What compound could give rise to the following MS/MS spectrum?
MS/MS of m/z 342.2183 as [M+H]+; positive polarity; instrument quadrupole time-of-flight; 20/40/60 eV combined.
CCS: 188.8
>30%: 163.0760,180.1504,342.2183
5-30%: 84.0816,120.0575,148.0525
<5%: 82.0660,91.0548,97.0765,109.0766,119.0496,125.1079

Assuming [M+H]+, what neutral mass results? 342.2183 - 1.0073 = 341.2110 Da.
Of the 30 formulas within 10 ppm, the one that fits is C20H27N3O2 (+2.0 ppm, RDBE 9).
Assign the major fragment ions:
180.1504 C10H18N3+, loss of C10H10O2
163.0760 C10H11O2+, loss of C10H17N3
119.0496 C8H7O+, loss of C12H21N3O
97.0765 C5H9N2+, loss of C15H19NO2
91.0548 C7H7+, loss of C13H21N3O2; benzyl/tropylium
84.0816 C5H10N+, loss of C15H18N2O2; tetrahydropyridinium (piperidine type)
The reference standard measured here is 2-[4-(1-ethyl-1H-pyrazol-4-yl)piperidine-1-carbonyl]-5-(propan-2-yl)phenol, C20H27N3O2, C1CC(c2cnn(CC)c2)CCN1C(=O)c1ccc(C(C)C)cc1O.
